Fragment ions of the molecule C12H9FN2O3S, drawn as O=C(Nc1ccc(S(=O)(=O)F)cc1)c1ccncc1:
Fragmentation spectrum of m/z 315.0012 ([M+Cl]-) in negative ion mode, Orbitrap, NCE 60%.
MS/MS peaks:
41.998 | 13
82.960 | 100
110.041 | 4
133.016 | 35
134.024 | 17
136.020 | 12
174.986 | 18
199.982 | 31
251.030 | 7
279.024 | 66
